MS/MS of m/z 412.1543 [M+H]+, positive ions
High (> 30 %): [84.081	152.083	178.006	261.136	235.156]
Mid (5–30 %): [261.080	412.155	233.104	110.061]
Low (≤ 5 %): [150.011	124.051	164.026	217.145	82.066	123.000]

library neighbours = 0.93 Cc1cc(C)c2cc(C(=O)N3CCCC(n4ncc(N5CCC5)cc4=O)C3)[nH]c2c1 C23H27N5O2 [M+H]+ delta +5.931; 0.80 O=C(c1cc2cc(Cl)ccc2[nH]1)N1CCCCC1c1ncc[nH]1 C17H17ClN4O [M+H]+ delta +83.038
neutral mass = 411.1462
formula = C21H22ClN5O2
fragments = 261.080 C14H14ClN2O+; 235.156 C12H19N4O+; 178.006 C9H5ClNO+; 152.083 C7H10N3O+; 84.081 C5H10N+
smiles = O=C(c1cc2ccc(Cl)cc2[nH]1)N1CCCC(n2ncc(N3CCC3)cc2=O)C1
instrument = Bruker timsTOF Pro 2
collision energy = 40 eV
ccs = 201.7
